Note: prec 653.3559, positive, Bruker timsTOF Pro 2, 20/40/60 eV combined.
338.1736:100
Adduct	[2M+Na]+
Neutral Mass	315.1834
Formula	C19H25NO3
Rdbe	8
